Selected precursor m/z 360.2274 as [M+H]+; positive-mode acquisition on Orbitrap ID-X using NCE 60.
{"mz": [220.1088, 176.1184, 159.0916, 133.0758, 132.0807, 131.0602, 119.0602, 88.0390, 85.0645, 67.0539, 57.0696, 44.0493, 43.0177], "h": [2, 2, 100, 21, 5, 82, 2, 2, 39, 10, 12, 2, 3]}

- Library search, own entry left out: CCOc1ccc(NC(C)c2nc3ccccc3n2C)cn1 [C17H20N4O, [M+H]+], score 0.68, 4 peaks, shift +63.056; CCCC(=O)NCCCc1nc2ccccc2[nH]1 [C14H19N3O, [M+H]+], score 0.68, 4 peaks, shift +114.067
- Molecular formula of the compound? C20H29N3O3
- Which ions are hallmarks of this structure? 57.0696 = butyl cation
- Which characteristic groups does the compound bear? carbamate, benzene ring, pyrazole
- Assigned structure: C(c1cccc2c1cnn2C1CCCCO1)C(C)NC(=O)OC(C)(C)C
